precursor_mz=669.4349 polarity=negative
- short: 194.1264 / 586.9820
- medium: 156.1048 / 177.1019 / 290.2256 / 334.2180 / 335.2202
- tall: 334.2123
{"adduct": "[2M-H]-", "formula": "C18H29N3O3", "fragments": "334.2123 C18H28N3O3-, 290.2256 C17H28N3O-, 177.1019 C10H13N2O-, 156.1048 C8H14NO2-", "smiles": "Cc1nn(C)c(C)c1CC(C)C(=O)N1CCCC(CCC(=O)O)C1", "instrument": "Bruker timsTOF Pro 2", "collision_energy": "60 eV", "ccs": "255.8"}
